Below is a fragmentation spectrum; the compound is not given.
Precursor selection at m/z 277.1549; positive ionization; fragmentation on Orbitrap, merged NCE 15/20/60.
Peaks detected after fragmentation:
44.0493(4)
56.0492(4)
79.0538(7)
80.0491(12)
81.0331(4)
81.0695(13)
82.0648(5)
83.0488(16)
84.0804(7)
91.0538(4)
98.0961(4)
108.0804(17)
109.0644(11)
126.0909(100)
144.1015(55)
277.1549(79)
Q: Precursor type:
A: [M+H]+
Q: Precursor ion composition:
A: C15H21N2O3+
Q: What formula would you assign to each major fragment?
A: 144.1015 C7H14NO2+, 126.0909 C7H12NO+, 109.0644 C7H9O+, 108.0804 C7H10N+, 83.0488 C5H7O+, 81.0695 C6H9+, 80.0491 C5H6N+, 79.0538 C6H7+
Q: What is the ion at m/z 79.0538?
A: C6H7+
Q: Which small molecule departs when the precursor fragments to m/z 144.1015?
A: C8H7NO
Q: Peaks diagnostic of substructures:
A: 84.0804 = tetrahydropyridinium (piperidine type)
Q: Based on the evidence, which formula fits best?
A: C15H20N2O3
Q: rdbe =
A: 7
Q: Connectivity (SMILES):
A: Cc1cccc(NC(=O)N2CCCC(CC(=O)O)C2)c1
